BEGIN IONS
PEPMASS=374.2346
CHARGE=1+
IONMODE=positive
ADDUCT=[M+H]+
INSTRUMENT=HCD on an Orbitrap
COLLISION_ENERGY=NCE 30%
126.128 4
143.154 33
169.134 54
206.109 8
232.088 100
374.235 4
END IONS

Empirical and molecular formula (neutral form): C20H28FN5O
Translate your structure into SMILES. CCCN1CCC(CNC(=O)NCc2ccc(-n3ccnc3C)c(F)c2)C1
